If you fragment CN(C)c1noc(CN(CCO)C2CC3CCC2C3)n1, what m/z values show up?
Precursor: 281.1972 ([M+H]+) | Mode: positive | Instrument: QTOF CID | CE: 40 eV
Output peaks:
(67.054 5) [C5H7+] (74.060 9) [C3H8NO+] (88.076 25) [C4H10NO+] (93.070 4) [C7H9+] (95.086 50) [C7H11+] (102.092 4) [C5H12NO+] (168.139 100) [C10H18NO+]
